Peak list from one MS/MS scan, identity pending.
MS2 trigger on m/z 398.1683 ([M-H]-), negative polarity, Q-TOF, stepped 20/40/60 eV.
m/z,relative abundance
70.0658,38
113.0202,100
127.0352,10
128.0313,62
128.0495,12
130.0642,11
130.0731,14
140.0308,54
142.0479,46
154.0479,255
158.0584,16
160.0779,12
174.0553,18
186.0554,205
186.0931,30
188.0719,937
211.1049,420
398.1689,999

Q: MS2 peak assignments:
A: 211.1049 C11H13F2N2-, 188.0719 C11H10NO2-, 186.0554 C11H8NO2-, 154.0479 C8H6F2N-, 113.0202 C6H3F2-
Q: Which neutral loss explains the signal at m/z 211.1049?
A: C11H9NO2
Q: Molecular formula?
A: C22H23F2N3O2
Q: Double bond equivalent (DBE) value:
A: 12
Q: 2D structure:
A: CN1CC(C(=O)N2CCCN(c3ccc(F)c(F)c3)CC2)c2ccccc2C1=O
